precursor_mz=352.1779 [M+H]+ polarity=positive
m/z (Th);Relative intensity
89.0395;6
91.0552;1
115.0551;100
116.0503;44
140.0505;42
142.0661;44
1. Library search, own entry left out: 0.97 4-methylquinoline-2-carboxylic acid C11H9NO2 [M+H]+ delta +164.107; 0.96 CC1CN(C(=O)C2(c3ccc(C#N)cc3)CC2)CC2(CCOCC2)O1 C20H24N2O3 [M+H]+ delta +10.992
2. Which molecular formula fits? C19H21N5O2
3. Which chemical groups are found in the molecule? amide, nitrile, benzene ring, morpholine
4. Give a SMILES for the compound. CCn1cnnc1C1CN(C(=O)C2(c3ccc(C#N)cc3)CC2)CCO1
5. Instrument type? Bruker timsTOF Pro 2
6. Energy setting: 60 eV
7. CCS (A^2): 183.7
